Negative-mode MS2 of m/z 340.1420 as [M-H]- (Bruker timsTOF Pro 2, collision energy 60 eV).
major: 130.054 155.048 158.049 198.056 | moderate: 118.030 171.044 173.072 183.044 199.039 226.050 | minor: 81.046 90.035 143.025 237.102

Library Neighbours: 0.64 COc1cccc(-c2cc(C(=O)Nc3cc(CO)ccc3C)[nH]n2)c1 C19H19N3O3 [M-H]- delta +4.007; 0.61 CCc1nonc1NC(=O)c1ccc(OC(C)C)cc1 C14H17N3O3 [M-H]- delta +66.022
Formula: C17H19N5O3
Precursor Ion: C17H18N5O3-
Rdbe: 11
Groups: amide; methoxy; benzene ring; pyrazole
Smiles: COc1cccc(-c2cc(-c3nc(C(C)(C)NC(C)=O)no3)[nH]n2)c1
Name: N-(2-{5-[3-(3-methoxyphenyl)-1H-pyrazol-5-yl]-1,2,4-oxadiazol-3-yl}propan-2-yl)acetamide
